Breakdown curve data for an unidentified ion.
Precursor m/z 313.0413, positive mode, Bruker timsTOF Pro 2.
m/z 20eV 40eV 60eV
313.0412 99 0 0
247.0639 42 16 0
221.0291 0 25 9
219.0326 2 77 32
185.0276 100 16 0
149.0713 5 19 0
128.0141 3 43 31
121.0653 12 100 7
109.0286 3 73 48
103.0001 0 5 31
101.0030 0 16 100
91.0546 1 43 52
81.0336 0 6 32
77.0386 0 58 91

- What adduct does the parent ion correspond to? [M+H]+
- Major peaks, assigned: 185.0276 C8H9O3S+; 121.0653 C8H9O+; 91.0546 C7H7+; 77.0386 C6H5+
- Which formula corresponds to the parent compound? C13H13ClN2O3S
- SMILES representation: N(c1ccc(Cl)cn1)S(=O)(=O)c1ccc(OCC)cc1
